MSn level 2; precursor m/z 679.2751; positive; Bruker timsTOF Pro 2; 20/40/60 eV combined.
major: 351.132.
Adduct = [2M+Na]+
Neutral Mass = 328.1423
Formula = C18H20N2O4
Fragments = 351.132 C18H20N2NaO4+
